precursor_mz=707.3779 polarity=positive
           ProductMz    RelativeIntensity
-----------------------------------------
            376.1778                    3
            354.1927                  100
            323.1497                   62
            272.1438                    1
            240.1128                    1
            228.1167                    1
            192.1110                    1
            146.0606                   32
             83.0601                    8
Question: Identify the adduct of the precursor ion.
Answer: [2M+H]+
Question: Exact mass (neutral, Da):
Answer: 353.1852
Question: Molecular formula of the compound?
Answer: C19H23N5O2
Question: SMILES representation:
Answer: c1cn(C)c(C2C(NCc3ccc(OC)c(C#N)c3)CCC(=O)N2C)n1
Question: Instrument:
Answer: Bruker timsTOF Pro 2
Question: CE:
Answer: 20/40/60 eV combined
Question: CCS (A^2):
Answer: 256.0
